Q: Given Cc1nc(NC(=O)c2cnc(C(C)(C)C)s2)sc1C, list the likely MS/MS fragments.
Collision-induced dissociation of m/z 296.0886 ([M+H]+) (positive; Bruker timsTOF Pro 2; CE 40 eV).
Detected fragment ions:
> 30 %: 83.990 [C3H2NS+]; 86.006 [C3H4NS+]; 140.054 [C7H10NS+]; 142.069 [C7H12NS+]; 155.028 [C6H7N2OS+]; 168.049 [C8H10NOS+] | 5–30 %: 127.046 [C6H9NS+]; 278.079 [C13H16N3S2+]
